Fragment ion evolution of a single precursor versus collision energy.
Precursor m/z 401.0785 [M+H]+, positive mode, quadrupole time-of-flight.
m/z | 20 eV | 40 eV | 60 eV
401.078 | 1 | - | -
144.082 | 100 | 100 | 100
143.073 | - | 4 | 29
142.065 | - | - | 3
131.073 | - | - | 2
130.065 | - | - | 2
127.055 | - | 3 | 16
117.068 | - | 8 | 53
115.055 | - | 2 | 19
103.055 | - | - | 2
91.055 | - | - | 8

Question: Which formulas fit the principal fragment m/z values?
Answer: 143.073 C10H9N+; 127.055 C10H7+; 115.055 C9H7+
Question: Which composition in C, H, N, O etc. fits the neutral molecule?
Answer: C17H15F3N2O4S
Question: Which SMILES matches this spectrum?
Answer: O=S(=O)(NCCc1cccc2[nH]ccc12)c1c(O)cccc1OC(F)(F)F
Question: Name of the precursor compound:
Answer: 2-hydroxy-N-[2-(1H-indol-4-yl)ethyl]-6-(trifluoromethoxy)benzene-1-sulfonamide
